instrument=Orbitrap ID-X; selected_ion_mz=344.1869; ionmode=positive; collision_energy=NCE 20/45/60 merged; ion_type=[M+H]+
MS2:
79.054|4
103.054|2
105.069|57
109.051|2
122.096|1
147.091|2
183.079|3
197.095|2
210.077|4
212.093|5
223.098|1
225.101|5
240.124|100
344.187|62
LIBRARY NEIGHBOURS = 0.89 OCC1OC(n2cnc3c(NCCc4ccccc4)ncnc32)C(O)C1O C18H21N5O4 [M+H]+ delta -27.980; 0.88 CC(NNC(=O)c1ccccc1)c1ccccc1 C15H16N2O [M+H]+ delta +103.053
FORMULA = C21H21N5
GROUPS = aniline nitrogen; benzene ring; pyrazole; pyrimidine
SMILES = CCc1ccc(Nc2ncnc3c2cnn3Cc2ccc(C)cc2)cc1
